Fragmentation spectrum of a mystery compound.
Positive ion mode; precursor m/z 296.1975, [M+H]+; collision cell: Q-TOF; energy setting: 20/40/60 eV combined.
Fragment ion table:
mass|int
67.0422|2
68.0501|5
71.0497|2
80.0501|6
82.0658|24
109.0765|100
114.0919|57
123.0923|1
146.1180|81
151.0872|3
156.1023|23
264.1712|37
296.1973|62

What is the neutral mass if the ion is [M+H]+? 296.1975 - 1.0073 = 295.1902 Da.
Tolerance 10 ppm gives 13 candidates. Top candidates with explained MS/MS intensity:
C15H25N3O3 +2.1 ppm, 100%
C9H26N7O2P +5.6 ppm, 68%
C8H22FN9O2 +7.4 ppm, 68%
On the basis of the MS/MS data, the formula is C15H25N3O3 (+2.1 ppm; 5 rings and double bonds).
With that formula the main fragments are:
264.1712 C14H22N3O2+, loss of methanol (CH4O)
146.1180 C7H16NO2+, loss of C8H10N2O
114.0919 C6H12NO+, loss of C9H14N2O2
109.0765 C6H9N2+, loss of C9H17NO3
82.0658 C5H8N+, loss of C10H18N2O3
Parts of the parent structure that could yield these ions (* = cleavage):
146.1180 *N1CC(OC)CC1COC
109.0765 *Cc1c(C)n[nH]c1C
Candidate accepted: O=C(CCc1c(C)n[nH]c1C)N1CC(OC)CC1COC, C15H25N3O3.
